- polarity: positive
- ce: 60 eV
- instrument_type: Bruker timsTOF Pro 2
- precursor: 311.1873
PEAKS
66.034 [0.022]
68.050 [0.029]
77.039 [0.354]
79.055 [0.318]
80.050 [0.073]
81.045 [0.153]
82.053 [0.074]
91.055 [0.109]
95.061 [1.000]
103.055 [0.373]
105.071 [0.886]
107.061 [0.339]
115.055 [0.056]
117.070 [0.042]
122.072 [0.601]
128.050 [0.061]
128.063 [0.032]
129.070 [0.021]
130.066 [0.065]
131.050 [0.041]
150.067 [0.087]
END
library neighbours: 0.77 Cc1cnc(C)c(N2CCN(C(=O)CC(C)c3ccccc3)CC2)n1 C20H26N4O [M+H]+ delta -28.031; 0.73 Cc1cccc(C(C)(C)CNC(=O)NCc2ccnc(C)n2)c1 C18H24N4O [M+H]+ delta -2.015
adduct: [M+H]+
candidate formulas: C18H22N4O (+2.1 ppm), C18H30S2 (+3.6 ppm), C11H19FN10 (+7.1 ppm); 24 CHNOPSFCl formulas within 10 ppm
formula: C18H22N4O
fragments: 122.072 C6H8N3+, 105.071 C8H9+, 95.061 C5H7N2+
rdbe: 10
smiles: C=CCN(CCc1ccccc1)C(=O)NCc1ccnc(C)n1
